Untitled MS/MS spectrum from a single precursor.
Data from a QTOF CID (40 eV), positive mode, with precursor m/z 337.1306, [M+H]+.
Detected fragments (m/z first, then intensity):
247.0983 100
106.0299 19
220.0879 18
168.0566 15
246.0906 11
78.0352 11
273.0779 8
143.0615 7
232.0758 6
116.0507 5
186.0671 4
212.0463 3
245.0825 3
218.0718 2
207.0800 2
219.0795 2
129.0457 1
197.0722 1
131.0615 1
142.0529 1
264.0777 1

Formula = C18H16N4O3
Smiles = CCOC(=O)c1ccn(-c2ccccc2NC(=O)c2ccncc2)n1
